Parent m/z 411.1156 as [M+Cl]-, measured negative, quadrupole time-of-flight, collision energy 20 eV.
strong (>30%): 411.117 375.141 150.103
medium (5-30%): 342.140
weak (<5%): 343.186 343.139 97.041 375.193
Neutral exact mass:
376.1466
What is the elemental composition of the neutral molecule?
C19H22ClFN4O
Formula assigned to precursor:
C19H22Cl2FN4O-
Losses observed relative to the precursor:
ClH (hydrogen chloride) to 375.141
What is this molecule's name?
N-{[1-(2-chloro-4-fluorophenyl)cyclopropyl]methyl}-3-(1H-imidazol-2-yl)piperidine-1-carboxamide
Propose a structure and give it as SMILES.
c1(C2CCCN(C(=O)NCC3(c4ccc(F)cc4Cl)CC3)C2)ncc[nH]1
